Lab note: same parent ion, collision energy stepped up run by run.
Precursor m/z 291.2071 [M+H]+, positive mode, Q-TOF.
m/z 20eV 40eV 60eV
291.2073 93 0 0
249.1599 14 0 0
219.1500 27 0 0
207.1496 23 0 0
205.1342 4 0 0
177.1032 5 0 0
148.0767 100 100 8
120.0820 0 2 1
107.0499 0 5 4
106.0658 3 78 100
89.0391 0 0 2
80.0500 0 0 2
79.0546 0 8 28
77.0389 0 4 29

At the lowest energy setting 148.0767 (C9H10NO+) is the base peak; at the highest, 106.0658 (C7H8N+) is.
formula: C17H26N2O2
smiles: CC(=O)Nc1cccc(CN(C(C)C)C2CCOCC2)c1
name: N-(3-{[(oxan-4-yl)(propan-2-yl)amino]methyl}phenyl)acetamide
